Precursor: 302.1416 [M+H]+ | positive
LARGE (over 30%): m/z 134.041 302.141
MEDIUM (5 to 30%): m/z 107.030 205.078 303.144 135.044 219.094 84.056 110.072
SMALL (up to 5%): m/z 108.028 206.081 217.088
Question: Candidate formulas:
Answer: C12H25F2NOS2 (-0.8 ppm), C15H16FN5O (+1.4 ppm), C14H23NO4S (-1.5 ppm), C15H19N5S (-6.0 ppm), C8H21FN5O4P (+9.3 ppm); 30 CHNOPSFCl formulas within 10 ppm
Question: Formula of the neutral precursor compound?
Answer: C15H16FN5O
Question: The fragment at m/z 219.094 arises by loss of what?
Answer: C3H5N3
Question: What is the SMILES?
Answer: Cn1cnnc1C1CN(Cc2ccc(C#N)cc2F)CCO1
Question: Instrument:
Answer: Bruker timsTOF Pro 2
Question: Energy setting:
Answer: 20/40/60 eV combined
Question: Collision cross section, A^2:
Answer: 169.8
